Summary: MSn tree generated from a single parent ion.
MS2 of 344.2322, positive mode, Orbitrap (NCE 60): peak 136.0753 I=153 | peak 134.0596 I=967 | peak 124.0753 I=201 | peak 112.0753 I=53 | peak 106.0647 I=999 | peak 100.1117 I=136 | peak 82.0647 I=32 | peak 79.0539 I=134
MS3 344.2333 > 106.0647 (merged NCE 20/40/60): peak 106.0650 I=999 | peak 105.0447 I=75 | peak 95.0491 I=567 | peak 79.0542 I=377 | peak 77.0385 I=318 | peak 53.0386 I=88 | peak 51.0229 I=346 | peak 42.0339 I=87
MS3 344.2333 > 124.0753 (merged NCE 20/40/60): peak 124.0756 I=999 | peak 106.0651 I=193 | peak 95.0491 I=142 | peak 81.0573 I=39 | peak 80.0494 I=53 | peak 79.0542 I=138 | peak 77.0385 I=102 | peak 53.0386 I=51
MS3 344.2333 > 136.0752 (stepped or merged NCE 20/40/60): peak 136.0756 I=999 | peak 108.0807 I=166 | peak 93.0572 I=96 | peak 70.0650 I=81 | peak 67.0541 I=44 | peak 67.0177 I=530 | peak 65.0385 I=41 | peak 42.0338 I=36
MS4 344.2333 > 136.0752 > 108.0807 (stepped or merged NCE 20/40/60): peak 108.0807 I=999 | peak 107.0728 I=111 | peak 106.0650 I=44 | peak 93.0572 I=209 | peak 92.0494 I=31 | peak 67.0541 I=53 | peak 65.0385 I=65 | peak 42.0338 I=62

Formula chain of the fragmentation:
C20H30N3O2+ -(C13H22N2O2)-> C7H8N+
C20H30N3O2+ -(C13H20N2O)-> C7H10NO+
C20H30N3O2+ -(C12H20N2O)-> C8H10NO+ -(CO)-> C7H10N+
Q: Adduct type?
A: [M+H]+
Q: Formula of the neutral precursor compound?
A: C20H29N3O2
Q: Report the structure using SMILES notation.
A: Cc1ccc(C(=O)N2CCC(C(=O)N3CCC(C)CC3)CC2)c(C)n1
